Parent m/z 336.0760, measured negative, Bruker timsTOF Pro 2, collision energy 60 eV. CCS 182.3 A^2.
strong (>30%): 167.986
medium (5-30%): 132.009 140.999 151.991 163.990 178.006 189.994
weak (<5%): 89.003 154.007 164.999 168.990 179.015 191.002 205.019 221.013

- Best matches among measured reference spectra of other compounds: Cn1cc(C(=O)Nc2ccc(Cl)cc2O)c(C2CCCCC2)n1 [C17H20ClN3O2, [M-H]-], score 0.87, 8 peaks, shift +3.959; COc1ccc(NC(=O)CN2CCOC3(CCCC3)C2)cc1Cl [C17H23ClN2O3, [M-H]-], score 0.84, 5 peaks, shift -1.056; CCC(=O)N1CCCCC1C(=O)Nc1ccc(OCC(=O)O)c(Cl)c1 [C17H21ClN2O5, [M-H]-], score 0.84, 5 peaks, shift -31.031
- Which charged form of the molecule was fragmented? [M-H]-
- Formulas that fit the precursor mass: C15H16ClN3O4 (+1.0 ppm), C11H17FN3O6P (-1.9 ppm), C12H15F3N3O3P (+8.8 ppm); 84 CHNOPSFCl formulas within 10 ppm
- State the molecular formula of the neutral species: C15H16ClN3O4
- Formula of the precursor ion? C15H15ClN3O4-
- Which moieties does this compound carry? carboxylic acid; amide; benzene ring; pyrazole; aryl chloride
- Give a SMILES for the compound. CCCOc1ccc(NC(=O)c2cc(C(=O)O)nn2C)cc1Cl
